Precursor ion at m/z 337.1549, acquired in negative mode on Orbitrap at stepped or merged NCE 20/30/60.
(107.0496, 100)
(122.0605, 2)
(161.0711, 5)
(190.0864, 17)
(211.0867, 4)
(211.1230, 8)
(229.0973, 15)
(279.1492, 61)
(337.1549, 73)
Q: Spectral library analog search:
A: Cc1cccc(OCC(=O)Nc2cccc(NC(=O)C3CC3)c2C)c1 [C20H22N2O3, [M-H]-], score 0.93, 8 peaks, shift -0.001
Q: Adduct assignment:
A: [M-H]-
Q: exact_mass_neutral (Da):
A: 338.1630
Q: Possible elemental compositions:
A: C20H22N2O3 (-2.6 ppm), C20H25ClF2 (+2.6 ppm), C12H24ClFN6O2 (-3.4 ppm); 23 CHNOPSFCl formulas within 5 ppm
Q: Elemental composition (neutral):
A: C20H22N2O3
Q: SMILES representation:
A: Cc1ccc(NC(=O)COc2ccccc2C)cc1NC(=O)C1CC1
